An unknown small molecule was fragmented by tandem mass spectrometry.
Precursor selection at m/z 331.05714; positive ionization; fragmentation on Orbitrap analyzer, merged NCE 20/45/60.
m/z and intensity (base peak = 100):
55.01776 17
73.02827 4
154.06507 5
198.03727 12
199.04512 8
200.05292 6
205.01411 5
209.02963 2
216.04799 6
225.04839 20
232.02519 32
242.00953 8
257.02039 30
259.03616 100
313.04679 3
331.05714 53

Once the [M+H]+ adduct is accounted for, M = 331.05714 - 1.0073 = 330.0499 Da.
53 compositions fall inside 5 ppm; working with C16H14N2O2S2 (+0.6 ppm; RDBE 11).
MS2 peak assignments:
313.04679 C16H13N2OS2+, loss of water (H2O)
259.03616 C13H11N2S2+, loss of C3H4O2
257.02039 C13H9N2S2+, loss of C3H6O2
242.00953 C13H8NS2+, loss of C3H7NO2
225.04839 C13H9N2S+, loss of C3H6O2S
73.02827 C3H5O2+, loss of C13H10N2S2
55.01776 C3H3O+, loss of C13H12N2OS2
Bond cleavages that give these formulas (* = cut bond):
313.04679 *C(=O)CCSc1ncnc2scc(-c3ccc(C)cc3)c12
259.03616 *Sc1ncnc2scc(-c3ccc(C)cc3)c12
257.02039 *Sc1ncnc2scc(-c3ccc(C)cc3)c12
225.04839 *c1ncnc2scc(-c3ccc(C)cc3)c12
What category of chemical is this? Organoheterocyclic compounds / Thienopyrimidines
Assigned: TTP 22 / C16H14N2O2S2 / OC(=O)CCSc1ncnc2scc(-c3ccc(C)cc3)c12
